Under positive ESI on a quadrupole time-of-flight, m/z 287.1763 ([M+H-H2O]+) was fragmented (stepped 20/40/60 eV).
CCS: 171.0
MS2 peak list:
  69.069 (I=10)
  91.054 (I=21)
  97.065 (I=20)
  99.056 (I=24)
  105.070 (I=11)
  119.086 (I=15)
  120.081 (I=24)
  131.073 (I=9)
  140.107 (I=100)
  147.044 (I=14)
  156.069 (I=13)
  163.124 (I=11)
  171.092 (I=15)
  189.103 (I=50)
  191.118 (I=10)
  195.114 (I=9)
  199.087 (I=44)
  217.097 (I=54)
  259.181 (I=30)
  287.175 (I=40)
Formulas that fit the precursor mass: C17H24N2O3 (+2.9 ppm), C16H29ClO3 (-3.1 ppm), C12H25ClN6O (+5.8 ppm), C14H28N2O3S (-8.1 ppm), C12H22F2N6O (-9.0 ppm); 16 CHNOPSFCl formulas within 10 ppm. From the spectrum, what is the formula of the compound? C17H24N2O3. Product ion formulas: 217.097 C12H13N2O2+; 189.103 C11H13N2O+; 140.107 C8H14NO+. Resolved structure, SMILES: COCc1ccc(C2CCCN2C(=O)NC2C=CCCC2)o1. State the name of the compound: N-(cyclohex-2-en-1-yl)-2-[5-(methoxymethyl)furan-2-yl]pyrrolidine-1-carboxamide.
